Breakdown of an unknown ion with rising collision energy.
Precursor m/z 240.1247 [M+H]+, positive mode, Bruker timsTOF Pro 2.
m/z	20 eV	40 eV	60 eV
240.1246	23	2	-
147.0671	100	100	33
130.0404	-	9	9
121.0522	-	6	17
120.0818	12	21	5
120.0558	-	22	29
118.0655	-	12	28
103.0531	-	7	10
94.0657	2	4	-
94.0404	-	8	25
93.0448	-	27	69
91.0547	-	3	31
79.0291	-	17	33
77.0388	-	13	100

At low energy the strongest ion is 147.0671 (C7H7N4+), but at high energy 77.0388 (C6H5+) outgrows it.
formula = C13H13N5
smiles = N#Cc1nccnc1NCCNc1ccccc1
